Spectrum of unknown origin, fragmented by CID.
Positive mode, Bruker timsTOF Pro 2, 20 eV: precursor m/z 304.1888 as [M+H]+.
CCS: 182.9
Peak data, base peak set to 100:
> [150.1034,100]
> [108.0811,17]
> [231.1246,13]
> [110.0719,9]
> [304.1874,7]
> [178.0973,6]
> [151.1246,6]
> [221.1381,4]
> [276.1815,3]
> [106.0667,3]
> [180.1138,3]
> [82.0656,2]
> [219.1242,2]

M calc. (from [M+H]+): 304.1888 - 1.0073 = 303.1815 Da
Only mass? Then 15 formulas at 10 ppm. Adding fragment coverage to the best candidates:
C11H22FN7O2 -1.2 ppm, 93%
C16H24F3NO +1.7 ppm, 95%
C14H21N7O +2.5 ppm, 100%
Selected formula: C14H21N7O (error +2.5 ppm, RDBE 8).
Sub-formulas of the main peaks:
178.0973 C9H12N3O+, loss of C5H10N4
150.1034 C8H12N3+, loss of C6H10N4O
110.0719 C5H8N3+, loss of C9H14N4O
It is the C14H21N7O compound drawn as CCNCc1cn(C2CCCN(c3cnn(C)c3)C2=O)nn1.
Stereo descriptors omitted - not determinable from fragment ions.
